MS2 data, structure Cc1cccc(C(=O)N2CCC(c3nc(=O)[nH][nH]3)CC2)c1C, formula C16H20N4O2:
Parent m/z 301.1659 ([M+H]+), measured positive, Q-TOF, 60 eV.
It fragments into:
Strong (> 30 %) at m/z 77.039 [C6H5+], 79.055, 105.071 [C8H9+].
Medium (5–30 %) at m/z 103.055 [C8H7+], 133.066 [C9H9O+].
Ion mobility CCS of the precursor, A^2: 175.3
